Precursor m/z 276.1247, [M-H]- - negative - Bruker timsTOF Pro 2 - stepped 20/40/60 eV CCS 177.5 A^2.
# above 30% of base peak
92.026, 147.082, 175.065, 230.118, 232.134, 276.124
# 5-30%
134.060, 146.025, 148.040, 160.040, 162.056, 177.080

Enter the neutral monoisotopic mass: 277.1314
What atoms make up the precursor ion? C15H18NO4-
Can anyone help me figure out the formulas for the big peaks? 230.118 C14H16NO2-; 175.065 C10H9NO2-; 147.082 C10H11O-
Looking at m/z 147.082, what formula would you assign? C10H11O-
Which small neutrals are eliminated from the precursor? CH2O2 (formic acid (or H2O + CO)) to 230.118
State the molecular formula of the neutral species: C15H19NO4
What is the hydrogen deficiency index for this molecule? 7
Which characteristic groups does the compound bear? carboxylic acid; amide; benzene ring
Candidate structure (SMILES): CC(C(=O)O)N(C)C(=O)c1ccc(OCC2CC2)cc1
